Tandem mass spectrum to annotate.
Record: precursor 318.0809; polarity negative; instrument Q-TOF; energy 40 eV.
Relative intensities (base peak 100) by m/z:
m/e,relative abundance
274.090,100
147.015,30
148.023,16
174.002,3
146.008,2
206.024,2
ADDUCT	[M-H]-
FORMULA	C16H17NO4S
SMILES	O=C(COC1CCCC1)Nc1ccc2sc(C(=O)O)cc2c1
